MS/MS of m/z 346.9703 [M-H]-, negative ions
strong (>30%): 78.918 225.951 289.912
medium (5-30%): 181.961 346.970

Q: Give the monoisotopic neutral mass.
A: 347.9779
Q: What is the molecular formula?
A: C11H13BrN2O4S
Q: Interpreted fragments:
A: 289.912 C8H5BrNO4S-; 225.951 C8H5BrNO2-; 181.961 C7H5BrN-; 78.918 Br-
Q: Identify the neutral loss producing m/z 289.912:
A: C3H7N
Q: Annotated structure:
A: Cc1c(Br)cc(NS(=O)(=O)N2CCC2)cc1C(=O)O
Q: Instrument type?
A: Bruker timsTOF Pro 2
Q: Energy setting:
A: stepped 20/40/60 eV
Q: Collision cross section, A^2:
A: 233.3
